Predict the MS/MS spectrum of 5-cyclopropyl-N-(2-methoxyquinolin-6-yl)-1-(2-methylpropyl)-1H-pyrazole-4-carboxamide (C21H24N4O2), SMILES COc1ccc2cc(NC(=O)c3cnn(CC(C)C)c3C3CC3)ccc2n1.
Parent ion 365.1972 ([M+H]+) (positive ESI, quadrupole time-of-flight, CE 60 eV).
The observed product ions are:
mz,intensity,formula
80.0507,52,
107.0614,100,C6H7N2+
135.0562,77,C7H7N2O+
143.0610,4,C9H7N2+
144.0453,6,C9H6NO+
158.0479,6,C9H6N2O+
159.0556,9,C9H7N2O+
160.0637,26,C9H8N2O+
161.0479,7,
163.1245,14,C10H15N2+
169.0405,28,C10H5N2O+
175.0873,5,C10H11N2O+
186.0435,26,C10H6N2O2+
191.1185,15,C11H15N2O+
201.0663,13,C11H9N2O2+
279.0893,5,C15H11N4O2+
